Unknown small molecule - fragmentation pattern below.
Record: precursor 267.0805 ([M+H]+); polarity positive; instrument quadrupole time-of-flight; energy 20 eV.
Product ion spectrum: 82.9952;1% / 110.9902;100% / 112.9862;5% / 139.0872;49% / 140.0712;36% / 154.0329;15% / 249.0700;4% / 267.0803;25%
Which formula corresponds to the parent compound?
C12H14N2O3S
Write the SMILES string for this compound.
O=C(NCCN1C(=O)CCCC1=O)c1ccsc1
